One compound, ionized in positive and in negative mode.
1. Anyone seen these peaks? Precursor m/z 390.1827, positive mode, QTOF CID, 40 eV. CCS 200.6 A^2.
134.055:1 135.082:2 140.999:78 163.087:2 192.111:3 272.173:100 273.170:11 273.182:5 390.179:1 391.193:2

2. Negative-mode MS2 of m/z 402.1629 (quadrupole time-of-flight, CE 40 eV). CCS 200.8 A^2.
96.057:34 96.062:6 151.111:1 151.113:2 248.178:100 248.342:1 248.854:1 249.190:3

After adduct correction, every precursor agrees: 367.1935 from 390.1827 as [M+Na]+, 367.1935 from 402.1629 as [M+Cl]-.
Formula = C18H29N3O3S
Fragments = from the [M+Cl]- precursor, 248.178 C14H22N3O-; 96.057 C4H6N3-
Smiles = Cc1cc(NC(=O)CCCC2CCCCC2)n(C2CCS(=O)(=O)C2)n1
